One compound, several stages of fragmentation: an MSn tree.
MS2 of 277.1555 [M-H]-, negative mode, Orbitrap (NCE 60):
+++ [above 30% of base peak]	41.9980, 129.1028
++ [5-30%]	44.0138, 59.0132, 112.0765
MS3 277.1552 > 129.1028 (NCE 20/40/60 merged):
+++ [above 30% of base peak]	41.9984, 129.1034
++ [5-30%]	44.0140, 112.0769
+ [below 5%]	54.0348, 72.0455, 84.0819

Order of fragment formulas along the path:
C15H21N2O3- -(C9H8O2)-> C6H13N2O-
1. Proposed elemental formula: C15H22N2O3
2. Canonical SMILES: c1ccccc1C(CC(=O)O)NC(=O)C(N)(CC)CC
